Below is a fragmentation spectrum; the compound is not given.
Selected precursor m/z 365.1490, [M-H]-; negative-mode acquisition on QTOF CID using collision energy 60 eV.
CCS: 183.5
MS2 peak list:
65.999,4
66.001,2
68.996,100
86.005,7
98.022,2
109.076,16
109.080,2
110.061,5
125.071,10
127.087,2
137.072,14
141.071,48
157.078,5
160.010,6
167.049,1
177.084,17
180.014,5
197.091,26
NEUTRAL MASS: 366.1555
PRECURSOR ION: C19H20F3N2O2-
FRAGMENTS: 197.091 C7H12F3N2O-, 141.071 C11H9-, 68.996 CF3-
FORMULA: C19H21F3N2O2
RDBE: 9
GROUPS: amide; benzene ring; trifluoromethyl
SMILES: c1ccc2cccc(CC(=O)NC(C(=O)NCC(F)(F)F)C(C)C)c2c1
